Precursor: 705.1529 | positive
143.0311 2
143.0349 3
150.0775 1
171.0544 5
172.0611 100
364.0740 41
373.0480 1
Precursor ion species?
[2M+Na]+
Formula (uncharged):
C17H15N3O3S
Which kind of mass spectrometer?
Bruker timsTOF Pro 2
Which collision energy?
60 eV
CCS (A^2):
246.0
